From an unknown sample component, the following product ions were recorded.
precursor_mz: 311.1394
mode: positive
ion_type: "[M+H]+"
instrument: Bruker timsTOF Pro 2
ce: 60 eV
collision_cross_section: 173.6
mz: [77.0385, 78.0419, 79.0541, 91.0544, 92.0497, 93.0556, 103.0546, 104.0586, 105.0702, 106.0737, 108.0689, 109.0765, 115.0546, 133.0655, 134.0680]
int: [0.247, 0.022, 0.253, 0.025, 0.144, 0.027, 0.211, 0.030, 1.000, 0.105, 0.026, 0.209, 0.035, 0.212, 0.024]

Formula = C18H18N2O3
Smiles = c12ccccc1C(C(=O)Nc1cccc(NC(C)=O)c1)CCO2
